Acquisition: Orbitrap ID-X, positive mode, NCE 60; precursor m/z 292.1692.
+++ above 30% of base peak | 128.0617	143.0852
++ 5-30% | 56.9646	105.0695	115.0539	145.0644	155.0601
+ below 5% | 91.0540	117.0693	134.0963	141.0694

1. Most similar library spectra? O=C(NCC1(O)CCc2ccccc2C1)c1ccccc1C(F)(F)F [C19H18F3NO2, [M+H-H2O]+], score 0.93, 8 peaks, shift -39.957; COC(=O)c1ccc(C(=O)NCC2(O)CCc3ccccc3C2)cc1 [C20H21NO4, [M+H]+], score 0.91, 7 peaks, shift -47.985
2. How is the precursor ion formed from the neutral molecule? [M+H-H2O]+
3. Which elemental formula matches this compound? C20H23NO2
4. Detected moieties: amide, alcohol, benzene ring
5. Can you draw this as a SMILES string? Cc1cccc(CC(=O)NCC2(O)CCc3ccccc3C2)c1
